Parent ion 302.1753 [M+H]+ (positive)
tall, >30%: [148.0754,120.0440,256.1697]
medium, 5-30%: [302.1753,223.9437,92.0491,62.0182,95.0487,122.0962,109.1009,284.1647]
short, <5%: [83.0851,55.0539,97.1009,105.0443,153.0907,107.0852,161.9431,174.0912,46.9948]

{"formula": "C18H23NO3", "precursor_ion": "C18H24NO3+", "fragments": "284.1647 C18H22NO2+, 256.1697 C17H22NO+, 148.0754 C9H10NO+, 122.0962 C8H12N+, 120.0440 C7H6NO+, 109.1009 C8H13+, 95.0487 C6H7O+, 92.0491 C6H6N+", "neutral_losses": "H2O (water) to 284.1647; CH2O2 (formic acid (or H2O + CO)) to 256.1697", "smiles": "CCN(C(=O)C12CCC(C)(C(=O)O1)C2(C)C)c1ccccc1", "instrument": "Orbitrap ID-X", "collision_energy": "NCE 20/30/60 merged"}
